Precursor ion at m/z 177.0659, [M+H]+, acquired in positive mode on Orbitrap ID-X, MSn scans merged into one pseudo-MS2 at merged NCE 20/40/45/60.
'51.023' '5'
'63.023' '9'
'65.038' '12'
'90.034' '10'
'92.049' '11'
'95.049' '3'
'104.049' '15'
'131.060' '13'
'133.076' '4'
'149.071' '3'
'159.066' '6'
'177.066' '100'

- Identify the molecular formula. C9H8N2O2
- Note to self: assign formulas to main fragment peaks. 133.076 C8H9N2+; 131.060 C8H7N2+
- DBE: 7
- Identify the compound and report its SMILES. Cn1cnc2cccc(C(=O)O)c21
